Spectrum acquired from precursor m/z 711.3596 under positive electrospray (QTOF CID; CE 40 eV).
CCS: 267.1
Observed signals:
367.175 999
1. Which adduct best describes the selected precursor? [2M+Na]+
2. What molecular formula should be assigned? C18H24N4O3
3. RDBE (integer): 9
